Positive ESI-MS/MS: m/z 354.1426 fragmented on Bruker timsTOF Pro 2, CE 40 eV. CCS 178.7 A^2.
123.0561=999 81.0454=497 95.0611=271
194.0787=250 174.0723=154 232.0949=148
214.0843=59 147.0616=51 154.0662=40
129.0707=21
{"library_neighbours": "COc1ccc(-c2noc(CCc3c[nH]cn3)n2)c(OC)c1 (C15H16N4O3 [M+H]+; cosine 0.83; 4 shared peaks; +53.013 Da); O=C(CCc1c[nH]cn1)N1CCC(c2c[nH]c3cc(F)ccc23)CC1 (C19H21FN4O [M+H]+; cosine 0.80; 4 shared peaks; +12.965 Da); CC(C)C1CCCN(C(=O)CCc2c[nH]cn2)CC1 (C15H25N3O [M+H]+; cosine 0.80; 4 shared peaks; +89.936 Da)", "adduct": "[M+H]+", "formula": "C17H18F3N3O2", "precursor_ion": "C17H19F3N3O2+", "fragments": "232.0949 C11H13F3NO+, 214.0843 C11H11F3N+", "smiles": "O=C(CCc1c[nH]cn1)N1CC(O)CC1c1ccccc1C(F)(F)F"}
